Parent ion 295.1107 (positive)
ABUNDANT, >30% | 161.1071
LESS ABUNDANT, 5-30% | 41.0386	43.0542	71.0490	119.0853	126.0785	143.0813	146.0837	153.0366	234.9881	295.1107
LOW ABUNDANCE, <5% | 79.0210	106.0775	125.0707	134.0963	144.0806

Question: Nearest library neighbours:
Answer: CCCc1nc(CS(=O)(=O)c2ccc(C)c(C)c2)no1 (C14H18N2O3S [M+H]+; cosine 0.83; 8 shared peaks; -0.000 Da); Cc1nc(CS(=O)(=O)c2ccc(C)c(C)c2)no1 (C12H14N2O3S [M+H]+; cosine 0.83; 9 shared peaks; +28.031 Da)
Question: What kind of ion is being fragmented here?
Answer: [M+H]+
Question: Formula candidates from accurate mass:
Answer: C13H20ClFO4 (0.0 ppm), C12H20F2N2S2 (-0.6 ppm), C14H18N2O3S (-1.3 ppm), C15H11FN6 (+1.7 ppm); 18 CHNOPSFCl formulas within 5 ppm
Question: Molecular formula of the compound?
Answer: C14H18N2O3S
Question: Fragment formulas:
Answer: 153.0366 C8H9OS+, 126.0785 C6H10N2O+, 106.0775 C8H10+, 43.0542 C3H7+, 41.0386 C3H5+
Question: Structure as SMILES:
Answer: c1cc(C)c(C)cc1S(=O)(=O)Cc1noc(C(C)C)n1
Question: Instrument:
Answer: Orbitrap ID-X
Question: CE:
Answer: NCE 30%
